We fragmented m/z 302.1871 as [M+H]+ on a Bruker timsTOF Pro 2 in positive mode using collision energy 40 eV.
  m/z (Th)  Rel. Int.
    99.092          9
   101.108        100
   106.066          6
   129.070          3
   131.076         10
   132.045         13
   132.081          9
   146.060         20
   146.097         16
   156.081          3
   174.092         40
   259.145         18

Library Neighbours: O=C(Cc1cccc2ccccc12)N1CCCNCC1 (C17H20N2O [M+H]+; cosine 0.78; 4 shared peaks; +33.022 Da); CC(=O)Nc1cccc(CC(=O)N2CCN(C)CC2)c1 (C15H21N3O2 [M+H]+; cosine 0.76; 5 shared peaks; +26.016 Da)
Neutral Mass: 301.1790
Formula: C17H23N3O2
Precursor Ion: C17H24N3O2+
Rdbe: 8
Smiles: CN1CCN(C(=O)Cc2cccc(NC(=O)C3CC3)c2)CC1
